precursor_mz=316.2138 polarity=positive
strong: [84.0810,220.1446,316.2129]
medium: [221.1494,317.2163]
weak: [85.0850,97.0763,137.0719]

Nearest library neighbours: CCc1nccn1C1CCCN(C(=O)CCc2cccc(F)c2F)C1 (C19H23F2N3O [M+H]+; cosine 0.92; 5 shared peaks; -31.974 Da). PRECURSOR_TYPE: [M+H]+. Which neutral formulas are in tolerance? C17H25N5O (+1.9 ppm), C15H30N3O2P (-3.3 ppm), C11H27F2N5O3 (-5.3 ppm), C12H25F4N5 (+6.1 ppm), C14H29N5OS (-8.7 ppm); 10 CHNOPSFCl formulas within 10 ppm. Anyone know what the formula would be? C17H25N5O. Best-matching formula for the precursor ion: C17H26N5O+. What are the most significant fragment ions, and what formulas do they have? 220.1446 C12H18N3O+; 84.0810 C5H10N+. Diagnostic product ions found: 84.0810 = tetrahydropyridinium (piperidine type). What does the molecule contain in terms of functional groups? amide; piperidine; imidazole; pyrazole. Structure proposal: C1CC(n2ccnc2CC)CN(C(=O)CCc2cnn(C)c2)C1. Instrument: Bruker timsTOF Pro 2. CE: 20 eV. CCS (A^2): 171.6.
